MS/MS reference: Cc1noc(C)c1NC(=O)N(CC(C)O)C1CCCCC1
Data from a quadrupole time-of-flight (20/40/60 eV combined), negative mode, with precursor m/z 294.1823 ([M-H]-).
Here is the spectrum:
70.029 20 C3H4NO-
84.045 6 C4H6NO-
96.009 6 C4H2NO2-
98.024 19 C4H4NO2-
100.040 5 C4H6NO2-
111.056 21 C5H7N2O-
123.020 6 C5H3N2O2-
137.036 5 C6H5N2O2-
138.043 100 C6H6N2O2-
138.129 33 C9H16N-
141.102 5 C7H13N2O-
154.125 5 C9H16NO-
191.119 3
250.155 7 C13H20N3O2-
252.171 9 C13H22N3O2-
294.182 100 C15H24N3O3-
